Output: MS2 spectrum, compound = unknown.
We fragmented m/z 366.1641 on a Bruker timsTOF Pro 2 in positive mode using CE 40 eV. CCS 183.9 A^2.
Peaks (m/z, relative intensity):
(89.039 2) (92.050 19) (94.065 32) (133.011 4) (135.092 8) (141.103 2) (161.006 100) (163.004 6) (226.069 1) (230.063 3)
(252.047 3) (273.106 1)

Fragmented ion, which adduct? [M+H]+. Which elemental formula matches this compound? C21H23N3OS. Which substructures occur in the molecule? amide; tertiary amine; benzene ring; pyridine; pyrrolidine; thiophene. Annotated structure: c1ccc(CN(C)CC2CCN(C(=O)c3cc4ccccc4s3)C2)cn1.
